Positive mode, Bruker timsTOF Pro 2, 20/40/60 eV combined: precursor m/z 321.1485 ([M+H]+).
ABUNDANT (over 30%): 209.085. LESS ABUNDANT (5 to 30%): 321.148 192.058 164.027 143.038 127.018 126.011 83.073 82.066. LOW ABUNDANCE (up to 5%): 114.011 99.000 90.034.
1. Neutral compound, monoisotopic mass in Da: 320.1404
2. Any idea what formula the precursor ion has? C16H22ClN4O+
3. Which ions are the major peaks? 209.085 C11H14ClN2+, 126.011 C6H5ClN+, 82.066 C5H8N+
4. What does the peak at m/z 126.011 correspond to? C6H5ClN+
5. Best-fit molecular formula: C16H21ClN4O
6. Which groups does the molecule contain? secondary amine; pyridine; aryl chloride
7. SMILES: CC(C)c1nc(C2(NCc3cc(Cl)ccn3)CCCC2)no1
